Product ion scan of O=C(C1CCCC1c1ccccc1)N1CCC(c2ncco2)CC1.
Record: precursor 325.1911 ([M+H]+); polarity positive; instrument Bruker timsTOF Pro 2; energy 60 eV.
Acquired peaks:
ms2 = [(82.0657, 64, "C5H8N+"), (91.0547, 1000, "C7H7+"), (94.0656, 66, "C6H8N+"), (95.0731, 59, "C6H9N+"), (96.0811, 39, "C6H10N+"), (110.0605, 61, "C6H8NO+"), (117.0704, 22, "C9H9+"), (136.0760, 42, "C8H10NO+"), (151.0871, 52, "C8H11N2O+"), (153.1026, 91, "C8H13N2O+")]
CCS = 176.4
